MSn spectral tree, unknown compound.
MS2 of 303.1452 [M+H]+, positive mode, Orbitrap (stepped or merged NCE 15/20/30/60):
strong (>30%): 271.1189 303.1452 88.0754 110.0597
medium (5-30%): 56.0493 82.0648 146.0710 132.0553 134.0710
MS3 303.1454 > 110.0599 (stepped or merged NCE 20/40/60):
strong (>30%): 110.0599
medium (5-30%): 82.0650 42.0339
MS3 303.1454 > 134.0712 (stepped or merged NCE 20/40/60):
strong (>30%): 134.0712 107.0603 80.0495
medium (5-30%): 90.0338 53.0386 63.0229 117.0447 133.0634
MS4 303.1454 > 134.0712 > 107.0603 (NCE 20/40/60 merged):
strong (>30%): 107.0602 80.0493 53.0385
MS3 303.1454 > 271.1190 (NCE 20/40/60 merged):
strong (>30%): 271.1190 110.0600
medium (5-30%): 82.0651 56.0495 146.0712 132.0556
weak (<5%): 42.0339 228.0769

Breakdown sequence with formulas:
C15H19N4O3+ -(C9H11N3O2)-> C6H8NO+
C15H19N4O3+ -(C8H11NO3)-> C7H8N3+ -(CHN)-> C6H7N2+
C15H19N4O3+ -(CH4O)-> C14H15N4O2+
Formula	C15H18N4O3
Smiles	COCCN1CC(C(=O)Nc2ccc3[nH]ncc3c2)CC1=O
